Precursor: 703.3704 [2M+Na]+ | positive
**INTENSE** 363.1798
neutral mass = 340.1899
formula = C19H24N4O2
precursor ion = C38H48N8NaO4+
instrument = Bruker timsTOF Pro 2
collision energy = 20 eV
ccs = 262.7
